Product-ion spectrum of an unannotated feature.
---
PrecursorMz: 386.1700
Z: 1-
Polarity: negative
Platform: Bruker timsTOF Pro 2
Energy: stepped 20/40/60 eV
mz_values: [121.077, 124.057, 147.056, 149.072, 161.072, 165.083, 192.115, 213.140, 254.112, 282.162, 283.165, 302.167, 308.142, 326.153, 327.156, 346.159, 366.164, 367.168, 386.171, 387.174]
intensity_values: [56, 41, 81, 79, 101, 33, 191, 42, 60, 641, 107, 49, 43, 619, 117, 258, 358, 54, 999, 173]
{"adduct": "[M-H]-", "formula": "C18H24F3N3O3", "smiles": "Cc1nn(CC(F)(F)F)c(C)c1C(C)C(=O)NC1CC2CC(C(=O)O)CC21"}
